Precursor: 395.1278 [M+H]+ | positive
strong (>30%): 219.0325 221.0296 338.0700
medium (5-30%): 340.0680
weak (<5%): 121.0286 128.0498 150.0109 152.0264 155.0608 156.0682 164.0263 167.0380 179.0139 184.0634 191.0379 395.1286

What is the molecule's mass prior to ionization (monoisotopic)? 394.1197. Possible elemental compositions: C17H28FO3PS2 (+0.9 ppm), C21H19ClN4O2 (+2.2 ppm), C21H24ClFO2S (+9.0 ppm), C12H18F3N8O2P (-9.4 ppm); 173 CHNOPSFCl formulas within 10 ppm. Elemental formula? C21H19ClN4O2. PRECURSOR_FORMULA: C21H20ClN4O2+. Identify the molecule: 1-(2-chlorophenyl)-N-[4-(cyclopropylcarbamoyl)phenyl]-5-methyl-1H-pyrazole-4-carboxamide. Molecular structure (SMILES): Cc1c(C(=O)Nc2ccc(C(=O)NC3CC3)cc2)cnn1-c1ccccc1Cl. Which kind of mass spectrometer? Bruker timsTOF Pro 2. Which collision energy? 20/40/60 eV combined. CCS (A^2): 207.7.
